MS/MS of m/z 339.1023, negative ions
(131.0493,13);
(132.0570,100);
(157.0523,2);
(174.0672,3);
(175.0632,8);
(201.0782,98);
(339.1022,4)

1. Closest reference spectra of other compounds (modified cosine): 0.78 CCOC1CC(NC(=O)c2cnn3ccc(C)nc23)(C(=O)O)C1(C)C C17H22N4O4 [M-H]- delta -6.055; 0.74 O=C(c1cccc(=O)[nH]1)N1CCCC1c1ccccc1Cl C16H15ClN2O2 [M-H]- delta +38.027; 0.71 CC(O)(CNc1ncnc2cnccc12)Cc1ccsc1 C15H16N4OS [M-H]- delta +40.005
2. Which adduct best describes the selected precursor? [M-H]-
3. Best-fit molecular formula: C18H17ClN4O
4. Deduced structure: Cc1nc2nccc(C(=O)NC3CC(c4ccc(Cl)cc4)C3)c2[nH]1
5. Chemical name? 2-methyl-N-[(1r,3r)-3-(4-chlorophenyl)cyclobutyl]-3H-imidazo[4,5-b]pyridine-7-carboxamide
6. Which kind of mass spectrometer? Bruker timsTOF Pro 2
7. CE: 40 eV
8. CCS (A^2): 188.9
